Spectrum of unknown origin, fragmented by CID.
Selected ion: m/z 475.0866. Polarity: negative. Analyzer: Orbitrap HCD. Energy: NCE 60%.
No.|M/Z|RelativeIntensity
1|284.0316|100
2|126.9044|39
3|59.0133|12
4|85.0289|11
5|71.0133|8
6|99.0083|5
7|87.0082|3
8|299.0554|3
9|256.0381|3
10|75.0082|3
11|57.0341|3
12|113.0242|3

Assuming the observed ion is [M-H]-, M is 475.0866 + 1.0073 = 476.0939 Da.
231 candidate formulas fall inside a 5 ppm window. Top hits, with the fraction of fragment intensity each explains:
C21H23F3O5S2 -0.1 ppm, 80%
C15H17FN6O11 -0.1 ppm, 80%
C19H20N6O5S2 +0.5 ppm, 80%
C19H12N10O6 -0.5 ppm, 80%
C22H20O12 -3.4 ppm, 80%
Fragment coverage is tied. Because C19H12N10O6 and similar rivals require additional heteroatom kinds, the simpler C22H20O12 is chosen (-3.4 ppm; RDBE 13).
Peak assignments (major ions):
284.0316 C15H8O6-, loss of C7H11O6
99.0083 C4H3O3-, loss of C18H16O9
85.0289 C4H5O2-, loss of C18H14O10
71.0133 C3H3O2-, loss of C19H16O10
59.0133 C2H3O2-, loss of C20H16O10; acetate or sugar cross-ring ion
Parts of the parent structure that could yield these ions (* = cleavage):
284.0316 *Oc1cc(O)c2c(=O)cc(-c3ccc(O*)c(O)c3)oc2c1
Class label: Flavonoids / Flavonoid glycosides
Result: DiosMetin 7-O-beta-D-Glucuronide | C22H20O12 | COc1ccc(-c2cc(=O)c3c(O)cc(OC4OC(C(=O)O)C(O)C(O)C4O)cc3o2)cc1O
